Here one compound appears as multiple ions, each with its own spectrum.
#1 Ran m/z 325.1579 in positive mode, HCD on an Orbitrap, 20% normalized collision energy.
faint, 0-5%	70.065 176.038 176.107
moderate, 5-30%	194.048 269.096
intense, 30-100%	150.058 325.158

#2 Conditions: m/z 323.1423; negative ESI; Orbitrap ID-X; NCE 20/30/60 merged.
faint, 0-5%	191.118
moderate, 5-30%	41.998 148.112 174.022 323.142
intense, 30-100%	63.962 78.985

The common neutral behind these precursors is 324.1506 from 325.1579 as [M+H]+, 324.1496 from 323.1423 as [M-H]-.
formula	C16H24N2O3S
fragments	from the [M+H]+ precursor, 269.096 C12H17N2O3S+, 176.107 C11H14NO+, 176.038 C6H10NO3S+, 150.058 C5H12NO2S+
smiles	CC(C)(C)c1ccc(NC(=O)N2CCC(S(C)(=O)=O)C2)cc1
